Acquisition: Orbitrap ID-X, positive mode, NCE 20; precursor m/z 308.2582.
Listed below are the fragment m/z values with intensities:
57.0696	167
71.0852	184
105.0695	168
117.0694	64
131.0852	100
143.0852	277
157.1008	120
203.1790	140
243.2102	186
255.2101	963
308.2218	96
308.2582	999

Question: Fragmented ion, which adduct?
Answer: [M+H]+
Question: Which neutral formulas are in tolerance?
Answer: C19H33NO2 (-0.7 ppm), C14H34ClN5 (+2.1 ppm), C12H33N7S (-2.9 ppm), C16H34FNO3 (-4.4 ppm); 5 CHNOPSFCl formulas within 5 ppm
Question: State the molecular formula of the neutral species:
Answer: C19H33NO2
Question: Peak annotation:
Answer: 255.2101 C19H27+; 243.2102 C18H27+; 143.0852 C11H11+; 105.0695 C8H9+; 71.0852 C5H11+
Question: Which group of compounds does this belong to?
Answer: Organonitrogen compounds / Amines
Question: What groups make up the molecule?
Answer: alcohol, primary amine, benzene ring, long alkyl chain
Question: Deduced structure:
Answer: CCCCCCCCc1ccc(CCC(N)(CO)CO)cc1
Question: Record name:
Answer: Fingolimod
